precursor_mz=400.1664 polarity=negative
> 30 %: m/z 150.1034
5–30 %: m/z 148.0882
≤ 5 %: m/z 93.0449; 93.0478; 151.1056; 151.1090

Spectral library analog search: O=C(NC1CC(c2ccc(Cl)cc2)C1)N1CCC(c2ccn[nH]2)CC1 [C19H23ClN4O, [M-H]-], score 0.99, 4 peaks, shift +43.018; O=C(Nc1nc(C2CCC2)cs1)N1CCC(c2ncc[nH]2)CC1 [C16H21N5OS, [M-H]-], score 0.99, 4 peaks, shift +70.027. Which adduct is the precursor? [M+HCOO]-. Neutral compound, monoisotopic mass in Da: 355.1678. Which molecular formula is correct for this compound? C15H25N5O3S. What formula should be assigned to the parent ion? C16H26N5O5S-. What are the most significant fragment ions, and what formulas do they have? 150.1034 C8H12N3-, 148.0882 C8H10N3-. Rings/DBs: 6. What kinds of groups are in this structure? sulfonamide; urea; piperidine; pyrrolidine; imidazole. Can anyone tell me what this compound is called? 4-(1H-imidazol-2-yl)-N-[(1-methanesulfonylpyrrolidin-3-yl)methyl]piperidine-1-carboxamide. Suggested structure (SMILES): CS(=O)(=O)N1CCC(CNC(=O)N2CCC(c3ncc[nH]3)CC2)C1. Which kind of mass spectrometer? Bruker timsTOF Pro 2. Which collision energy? 60 eV. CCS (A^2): 190.3.
